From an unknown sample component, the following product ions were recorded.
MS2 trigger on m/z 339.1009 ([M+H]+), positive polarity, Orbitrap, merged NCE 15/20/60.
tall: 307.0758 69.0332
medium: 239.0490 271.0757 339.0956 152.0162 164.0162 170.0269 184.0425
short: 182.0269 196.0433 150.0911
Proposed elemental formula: C15H18N2O5S. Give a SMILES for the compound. COC(=O)c1c(NC(=O)C2CC2)sc2c1CCN(C(=O)OC)C2.
